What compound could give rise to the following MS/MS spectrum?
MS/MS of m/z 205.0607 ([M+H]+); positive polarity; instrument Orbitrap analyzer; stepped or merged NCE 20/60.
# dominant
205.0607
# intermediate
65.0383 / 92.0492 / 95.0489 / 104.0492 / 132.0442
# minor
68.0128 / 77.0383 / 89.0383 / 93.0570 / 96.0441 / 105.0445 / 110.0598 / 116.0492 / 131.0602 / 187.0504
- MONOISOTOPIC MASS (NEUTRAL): 204.0535
- Fragment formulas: 187.0504 C10H7N2O2+; 77.0383 C6H5+; 68.0128 C3H2NO+
- What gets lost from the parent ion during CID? H2O (water) to 187.0504
- What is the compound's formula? C10H8N2O3
- Substructures: carboxylic acid; benzene ring; pyrazole
- Annotated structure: c1cccc(-n2[nH]c(C(=O)O)cc2=O)c1
- What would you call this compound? 5-oxo-1-phenyl-2,5-dihydro-1H-pyrazole-3-carboxylic acid
